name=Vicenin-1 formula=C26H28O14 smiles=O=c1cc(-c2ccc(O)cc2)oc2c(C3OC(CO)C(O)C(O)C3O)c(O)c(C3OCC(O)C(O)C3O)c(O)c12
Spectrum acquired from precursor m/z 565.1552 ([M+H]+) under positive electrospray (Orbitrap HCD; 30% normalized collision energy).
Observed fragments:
mz INTENSITY
307.060 0.135
325.070 0.355
337.070 0.217
349.070 0.170
355.081 0.165
379.081 0.598
391.081 0.548
409.092 1.000
427.102 0.593
433.092 0.127
481.112 0.163
511.123 0.237
